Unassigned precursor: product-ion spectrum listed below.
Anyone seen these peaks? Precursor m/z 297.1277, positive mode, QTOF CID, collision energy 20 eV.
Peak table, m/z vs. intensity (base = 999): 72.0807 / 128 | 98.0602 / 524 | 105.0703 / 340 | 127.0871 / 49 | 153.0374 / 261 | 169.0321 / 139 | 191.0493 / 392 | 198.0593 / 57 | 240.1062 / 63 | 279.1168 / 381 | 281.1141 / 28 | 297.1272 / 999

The [M+H]+ assignment implies a neutral mass of 297.1277 - 1.0073 = 296.1204 Da.
Note: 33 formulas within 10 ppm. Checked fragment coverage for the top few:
C12H14F2N6O +2.4 ppm, 88%
C14H20N2O3S +3.2 ppm, 99%
C9H21ClN6OS +6.1 ppm, 73%
C8H21N6O2PS +6.7 ppm, 82%
C9H18F2N6OS -9.0 ppm, 73%
C14H20N2O3S is favoured by the fragmentation data (+3.2 ppm; RDBE 6).
Assigned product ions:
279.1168 C14H19N2O2S+, loss of water (H2O)
198.0593 C9H12NO2S+, loss of C5H9NO
169.0321 C8H9O2S+, loss of C6H12N2O
153.0374 C8H9OS+, loss of C6H12N2O2
127.0871 C6H11N2O+, loss of C8H10O2S
105.0703 C8H9+, loss of C6H12N2O3S
98.0602 C5H8NO+, loss of C9H13NO2S
72.0807 C4H10N+, loss of C10H11NO3S
The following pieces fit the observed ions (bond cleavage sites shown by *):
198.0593 *CNS(=O)(=O)c1cc(C)ccc1C
169.0321 *S(=O)(=O)c1cc(C)ccc1C
127.0871 *NCC(=O)N1CCCC1
105.0703 *c1cc(C)ccc1C
We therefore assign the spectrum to C1CCCN1C(=O)CNS(=O)(=O)c1cc(C)ccc1C, a compound of formula C14H20N2O3S.
